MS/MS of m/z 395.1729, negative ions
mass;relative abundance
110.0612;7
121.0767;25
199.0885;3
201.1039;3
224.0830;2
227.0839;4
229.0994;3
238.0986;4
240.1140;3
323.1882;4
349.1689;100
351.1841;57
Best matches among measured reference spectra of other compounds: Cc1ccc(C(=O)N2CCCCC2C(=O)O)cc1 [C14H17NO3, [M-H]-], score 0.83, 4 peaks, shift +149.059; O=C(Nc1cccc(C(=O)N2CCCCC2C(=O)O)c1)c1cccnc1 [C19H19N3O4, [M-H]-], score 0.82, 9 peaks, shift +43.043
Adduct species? [M-H]-
So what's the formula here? C21H24N4O4
What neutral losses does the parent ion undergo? CO2 (carbon dioxide) to 351.1841, CH2O2 (formic acid (or H2O + CO)) to 349.1689
Give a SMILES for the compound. Cn1nc(C(=O)Nc2cccc(C(=O)N3CCCCC3C(=O)O)c2)cc1C1CC1
Which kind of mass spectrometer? Bruker timsTOF Pro 2
Collision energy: 40 eV
Collision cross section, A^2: 196.4
